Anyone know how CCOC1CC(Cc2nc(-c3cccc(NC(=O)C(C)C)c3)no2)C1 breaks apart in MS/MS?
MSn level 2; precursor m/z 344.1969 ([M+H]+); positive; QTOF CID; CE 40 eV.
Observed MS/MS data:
S (over 30%): 230.0935 [C12H12N3O2+]; 228.1142 [C13H14N3O+]; 204.1140 [C11H14N3O+]; 186.1035 [C11H12N3+]; 162.0923 [C10H12NO+]; 134.0721 [C7H8N3+]
M (5 to 30%): 212.0834 [C12H10N3O+]; 199.0758
